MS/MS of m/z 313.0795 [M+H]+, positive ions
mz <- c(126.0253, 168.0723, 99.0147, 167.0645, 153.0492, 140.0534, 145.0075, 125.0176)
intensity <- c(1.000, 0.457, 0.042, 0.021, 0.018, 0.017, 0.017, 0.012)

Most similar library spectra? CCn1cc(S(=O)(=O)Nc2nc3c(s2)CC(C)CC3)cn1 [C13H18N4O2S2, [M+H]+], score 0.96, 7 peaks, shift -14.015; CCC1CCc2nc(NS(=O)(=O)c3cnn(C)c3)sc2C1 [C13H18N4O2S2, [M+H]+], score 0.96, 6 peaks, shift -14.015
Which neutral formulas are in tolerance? C12H8N8O3 (+0.9 ppm), C12H16N4O2S2 (+2.4 ppm), C9H14F6N2OS (-2.8 ppm); 73 CHNOPSFCl formulas within 10 ppm
State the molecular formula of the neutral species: C12H16N4O2S2
Looking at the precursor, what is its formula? C12H17N4O2S2+
Annotate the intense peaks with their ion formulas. 168.0723 C8H12N2S+, 126.0253 C5H6N2S+, 99.0147 C4H5NS+
From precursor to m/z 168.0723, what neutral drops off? C4H5N2O2S
How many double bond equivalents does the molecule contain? 7
Which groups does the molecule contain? sulfonamide; pyrazole; thiazole
2D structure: CC1CCc2nc(NS(=O)(=O)c3cnn(C)c3)sc2C1
Instrument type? Bruker timsTOF Pro 2
Collision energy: 40 eV
Collision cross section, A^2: 172.1
